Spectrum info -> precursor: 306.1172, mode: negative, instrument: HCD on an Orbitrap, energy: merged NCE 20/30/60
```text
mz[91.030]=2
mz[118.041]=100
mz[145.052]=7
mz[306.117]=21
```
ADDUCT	[M-H]-
NEUTRAL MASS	307.1245
FORMULA	C14H15F2N5O
FRAGMENTS	145.052 C7H5N4-
SMILES	FC1(F)CCC(NC(=O)c2cccnc2-n2cncn2)CC1
